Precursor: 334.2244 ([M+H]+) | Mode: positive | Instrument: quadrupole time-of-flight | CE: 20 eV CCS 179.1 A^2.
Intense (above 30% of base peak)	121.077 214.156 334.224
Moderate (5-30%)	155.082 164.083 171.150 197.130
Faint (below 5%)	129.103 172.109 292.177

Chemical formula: C17H27N5O2
Resolved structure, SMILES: CC1CC(N2CCOCC2)CN1C(=O)NC1CCCn2nccc21
